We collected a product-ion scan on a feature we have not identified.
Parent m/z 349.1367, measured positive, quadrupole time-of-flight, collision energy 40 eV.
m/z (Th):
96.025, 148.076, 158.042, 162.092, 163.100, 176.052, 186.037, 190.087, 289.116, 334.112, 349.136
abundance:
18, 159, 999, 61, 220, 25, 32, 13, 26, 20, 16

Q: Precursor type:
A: [M+H]+
Q: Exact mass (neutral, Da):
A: 348.1285
Q: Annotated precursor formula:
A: C18H19F2N2O3+
Q: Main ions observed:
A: 186.037 C8H6F2NO2+, 158.042 C7H6F2NO+
Q: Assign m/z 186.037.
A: C8H6F2NO2+
Q: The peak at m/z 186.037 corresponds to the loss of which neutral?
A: C10H13NO
Q: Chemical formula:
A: C18H18F2N2O3
Q: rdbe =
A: 10
Q: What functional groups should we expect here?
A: amide, methoxy, benzene ring, pyridine
Q: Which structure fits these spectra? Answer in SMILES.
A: COc1cccc2c1N(C(=O)c1cc(OCC(F)F)ccn1)CCC2
